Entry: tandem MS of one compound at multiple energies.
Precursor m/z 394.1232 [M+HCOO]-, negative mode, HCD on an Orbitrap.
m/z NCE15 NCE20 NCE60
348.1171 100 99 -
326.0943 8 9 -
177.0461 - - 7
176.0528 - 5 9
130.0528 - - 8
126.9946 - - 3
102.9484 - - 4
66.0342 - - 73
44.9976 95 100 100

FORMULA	C20H19N3OS
SMILES	Cn1ccc2cc(NC(=O)CC(c3ccsc3)n3cccc3)ccc21
NAME	N-(1-methyl-1H-indol-5-yl)-3-(1H-pyrrol-1-yl)-3-(thiophen-3-yl)propanamide
